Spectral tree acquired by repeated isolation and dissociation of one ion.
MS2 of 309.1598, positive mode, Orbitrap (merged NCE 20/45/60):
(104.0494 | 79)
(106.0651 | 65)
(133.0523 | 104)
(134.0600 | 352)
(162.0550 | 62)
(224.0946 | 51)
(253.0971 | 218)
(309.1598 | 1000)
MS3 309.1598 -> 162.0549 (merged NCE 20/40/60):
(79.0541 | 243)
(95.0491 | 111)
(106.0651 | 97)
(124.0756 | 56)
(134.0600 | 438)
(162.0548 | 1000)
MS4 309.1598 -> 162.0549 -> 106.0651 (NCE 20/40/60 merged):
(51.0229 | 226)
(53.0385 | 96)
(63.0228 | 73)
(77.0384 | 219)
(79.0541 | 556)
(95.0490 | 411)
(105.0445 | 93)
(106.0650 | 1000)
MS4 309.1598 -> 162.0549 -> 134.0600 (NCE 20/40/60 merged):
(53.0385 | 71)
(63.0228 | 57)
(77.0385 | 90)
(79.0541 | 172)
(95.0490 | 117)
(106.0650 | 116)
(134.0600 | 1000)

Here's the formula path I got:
C19H21N2O2+ -(C10H13N)-> C9H8NO2+ -(C2O2)-> C7H8N+
C19H21N2O2+ -(C10H13N)-> C9H8NO2+ -(CO)-> C8H8NO+
- Ionized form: [M+H]+
- Best-fit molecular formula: C19H20N2O2
- Tentative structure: CCCCN(C(=O)c1cc2nc(C)ccc2o1)c1ccccc1
